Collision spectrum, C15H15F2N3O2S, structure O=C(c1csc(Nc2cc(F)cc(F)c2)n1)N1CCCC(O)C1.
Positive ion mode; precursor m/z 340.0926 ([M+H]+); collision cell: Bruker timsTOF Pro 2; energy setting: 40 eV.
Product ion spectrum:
abundant: [211.0140 [C9H5F2N2S+], 239.0088 [C10H5F2N2OS+]]
less abundant: [140.0309, 169.9872, 170.9952, 184.0033]
low abundance: [84.0815 [C5H10N+], 257.0194]
CCS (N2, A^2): 174.9
